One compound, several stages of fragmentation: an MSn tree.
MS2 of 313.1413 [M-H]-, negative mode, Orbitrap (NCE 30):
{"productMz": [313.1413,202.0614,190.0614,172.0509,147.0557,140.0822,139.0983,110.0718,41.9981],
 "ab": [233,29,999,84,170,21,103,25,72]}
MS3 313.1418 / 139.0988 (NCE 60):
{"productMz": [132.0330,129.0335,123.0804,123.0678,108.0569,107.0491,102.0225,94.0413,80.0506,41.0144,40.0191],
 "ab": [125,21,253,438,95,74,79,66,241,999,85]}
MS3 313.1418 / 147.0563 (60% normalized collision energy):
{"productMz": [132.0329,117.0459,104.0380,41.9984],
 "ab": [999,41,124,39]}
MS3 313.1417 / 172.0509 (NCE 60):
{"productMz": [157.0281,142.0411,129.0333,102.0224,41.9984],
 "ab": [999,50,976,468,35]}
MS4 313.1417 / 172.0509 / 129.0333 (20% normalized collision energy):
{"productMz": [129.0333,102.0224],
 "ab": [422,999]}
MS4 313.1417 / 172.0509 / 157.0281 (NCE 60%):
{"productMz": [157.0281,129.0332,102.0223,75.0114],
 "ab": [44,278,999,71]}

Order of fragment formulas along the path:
C15H17N6O2-, minus C9H6N2O2 gives C6H11N4-
C15H17N6O2-, minus C7H10N4O gives C8H7N2O-
C15H17N6O2-, minus C6H11N3O gives C9H6N3O-, minus C2H3O gives C7H3N3-
C15H17N6O2-, minus C6H11N3O gives C9H6N3O-, minus CH3 gives C8H3N3O-
Q: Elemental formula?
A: C15H18N6O2
Q: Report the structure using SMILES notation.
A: CC(C)c1n[nH]c(CNC(=O)c2ccc3[nH]c(=O)n(C)c3c2)n1
